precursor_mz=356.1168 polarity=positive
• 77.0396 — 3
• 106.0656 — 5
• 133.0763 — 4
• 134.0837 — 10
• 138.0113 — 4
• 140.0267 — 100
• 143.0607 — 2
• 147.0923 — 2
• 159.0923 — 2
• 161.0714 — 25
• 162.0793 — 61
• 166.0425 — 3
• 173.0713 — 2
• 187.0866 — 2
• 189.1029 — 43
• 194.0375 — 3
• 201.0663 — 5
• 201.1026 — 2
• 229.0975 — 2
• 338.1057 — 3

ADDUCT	[M+H]+
NEUTRAL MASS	355.1088
CANDIDATE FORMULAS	C19H18ClN3O2 (+2.2 ppm), C15H11F2N9 (-2.9 ppm), C9H21F3N3O6P (-7.0 ppm); 84 CHNOPSFCl formulas within 10 ppm
FORMULA	C19H18ClN3O2
DIAGNOSTIC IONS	77.0396 = phenyl
GROUPS	lactam; aniline nitrogen; benzene ring; aryl chloride
SMILES	N(c1ccc2c(c1)NC(=O)CC2)C1CCN(c2ccccc2Cl)C1=O
INSTRUMENT	Bruker timsTOF Pro 2
COLLISION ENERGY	40 eV
CCS	187.9
